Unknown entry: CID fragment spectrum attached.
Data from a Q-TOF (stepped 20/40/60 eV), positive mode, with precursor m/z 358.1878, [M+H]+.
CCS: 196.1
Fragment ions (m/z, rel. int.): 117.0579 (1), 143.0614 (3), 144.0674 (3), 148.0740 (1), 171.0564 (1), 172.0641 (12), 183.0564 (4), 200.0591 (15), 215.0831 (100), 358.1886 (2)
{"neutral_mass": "357.1801", "precursor_ion": "C18H24N5O3+", "formula": "C18H23N5O3", "groups": "amide, methoxy, tertiary amine, benzene ring, piperazine, pyrazole", "smiles": "COc1ccccc1-n1ncc(C(=O)N2CCN(CC(N)=O)CC2)c1C"}
